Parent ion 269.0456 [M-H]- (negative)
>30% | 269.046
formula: C15H10O5
instrument: Orbitrap ID-X
collision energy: NCE 20%
